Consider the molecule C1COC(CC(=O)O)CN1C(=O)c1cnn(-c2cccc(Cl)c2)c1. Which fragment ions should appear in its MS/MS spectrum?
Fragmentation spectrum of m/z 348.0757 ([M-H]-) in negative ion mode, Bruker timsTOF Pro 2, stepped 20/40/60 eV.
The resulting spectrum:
|mz|Abund|Annotation|
|:---|:---|:---|
|126.011|16||
|132.032|2||
|141.046|2|C9H5N2-|
|150.011|9||
|154.006|4||
|175.007|11|C9H4ClN2-|
|177.022|66|C9H6ClN2-|
|177.067|5|C9H9N2O2-|
|203.002|17|C10H4ClN2O-|
|221.012|25||
|264.055|5|C12H11ClN3O2-|
|304.086|42|C15H15ClN3O2-|
|348.075|100|C16H15ClN3O4-|
CCS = 179.7
